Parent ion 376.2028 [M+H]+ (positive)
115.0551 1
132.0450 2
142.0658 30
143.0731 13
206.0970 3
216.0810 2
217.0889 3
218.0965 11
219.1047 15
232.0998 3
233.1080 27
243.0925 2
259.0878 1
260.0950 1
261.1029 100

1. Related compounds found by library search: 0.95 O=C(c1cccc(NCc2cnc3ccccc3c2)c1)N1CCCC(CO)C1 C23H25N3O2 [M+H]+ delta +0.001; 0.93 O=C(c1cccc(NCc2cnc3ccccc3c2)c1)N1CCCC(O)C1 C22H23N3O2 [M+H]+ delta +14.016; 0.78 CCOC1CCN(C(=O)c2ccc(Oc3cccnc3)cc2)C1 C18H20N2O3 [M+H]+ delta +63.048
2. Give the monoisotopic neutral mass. 375.1947
3. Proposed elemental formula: C23H25N3O2
4. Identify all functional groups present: amide, alcohol, aniline nitrogen, benzene ring, pyridine, piperidine
5. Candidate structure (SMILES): O=C(c1cccc(NCc2cnc3ccccc3c2)c1)N1CCC(CO)CC1
6. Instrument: Bruker timsTOF Pro 2
7. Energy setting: 40 eV
8. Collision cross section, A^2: 189.2
